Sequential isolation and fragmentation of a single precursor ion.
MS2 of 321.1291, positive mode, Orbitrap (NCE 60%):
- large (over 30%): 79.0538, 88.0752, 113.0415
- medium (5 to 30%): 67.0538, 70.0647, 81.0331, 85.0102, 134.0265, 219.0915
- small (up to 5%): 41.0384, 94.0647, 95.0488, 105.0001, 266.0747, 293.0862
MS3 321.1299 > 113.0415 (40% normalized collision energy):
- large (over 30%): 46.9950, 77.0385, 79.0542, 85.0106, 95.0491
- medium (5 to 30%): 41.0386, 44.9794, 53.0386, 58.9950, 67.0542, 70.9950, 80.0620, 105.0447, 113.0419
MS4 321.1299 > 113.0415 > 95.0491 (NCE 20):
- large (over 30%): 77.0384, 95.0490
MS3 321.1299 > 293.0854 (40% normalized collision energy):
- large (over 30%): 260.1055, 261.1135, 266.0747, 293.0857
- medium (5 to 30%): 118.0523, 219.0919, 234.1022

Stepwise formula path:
C13H25N2O3S2+ -(C7H16N2O3S)-> C6H9S+
adduct: [M+H]+
formula: C13H24N2O3S2
smiles: O=S(=O)(NCC1(N2CCOCC2)CCSCC1)C1CC1
